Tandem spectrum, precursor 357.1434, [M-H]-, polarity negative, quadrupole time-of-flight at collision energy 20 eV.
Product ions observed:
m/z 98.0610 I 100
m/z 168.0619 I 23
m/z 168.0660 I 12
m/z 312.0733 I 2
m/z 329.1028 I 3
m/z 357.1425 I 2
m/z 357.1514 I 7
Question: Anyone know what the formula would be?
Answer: C17H21F3N2O3
Question: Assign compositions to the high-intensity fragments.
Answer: 168.0660 C8H10NO3-, 98.0610 C5H8NO-
Question: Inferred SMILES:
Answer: Cc1cccc2c1OCCC2NC(=O)N1CCOC(C(F)(F)F)C1C
